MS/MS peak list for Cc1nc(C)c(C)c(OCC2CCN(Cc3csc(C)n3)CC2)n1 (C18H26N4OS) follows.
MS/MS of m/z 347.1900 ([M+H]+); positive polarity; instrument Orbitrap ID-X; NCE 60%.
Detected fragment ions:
# big peaks [above 30% of base peak]
112.0213	209.1107
# mid-size peaks [5-30%]
70.9947	130.0319
# small peaks [below 5%]
44.9792	205.1448
